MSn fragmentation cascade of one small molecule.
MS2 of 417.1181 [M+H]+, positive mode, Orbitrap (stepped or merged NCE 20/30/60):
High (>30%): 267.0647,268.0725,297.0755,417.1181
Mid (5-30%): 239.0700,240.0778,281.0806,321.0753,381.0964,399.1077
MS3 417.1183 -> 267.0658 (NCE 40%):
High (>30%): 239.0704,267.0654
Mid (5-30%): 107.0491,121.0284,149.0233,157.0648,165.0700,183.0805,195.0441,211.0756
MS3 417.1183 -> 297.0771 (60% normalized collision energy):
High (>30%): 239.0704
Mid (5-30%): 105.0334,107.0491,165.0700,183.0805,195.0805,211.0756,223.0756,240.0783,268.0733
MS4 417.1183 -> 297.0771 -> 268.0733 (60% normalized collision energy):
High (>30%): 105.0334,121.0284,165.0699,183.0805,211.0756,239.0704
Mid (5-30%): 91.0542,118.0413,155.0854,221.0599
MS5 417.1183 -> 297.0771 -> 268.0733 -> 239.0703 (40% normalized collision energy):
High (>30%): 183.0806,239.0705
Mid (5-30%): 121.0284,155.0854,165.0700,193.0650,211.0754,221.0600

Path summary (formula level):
C21H21O9+ -(C5H10O5)-> C16H11O4+
C21H21O9+ -(C4H8O4)-> C17H13O5+ -(CHO)-> C16H12O4+ -(CHO)-> C15H11O3+
FORMULA: C21H20O9
NP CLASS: Shikimates and Phenylpropanoids / Isoflavonoids
SMILES: C1(c2c(O)ccc3c(=O)c(-c4ccc(O)cc4)coc23)OC(CO)C(O)C(O)C1O
NAME: Puerarin
MAIN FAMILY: Fabaceae
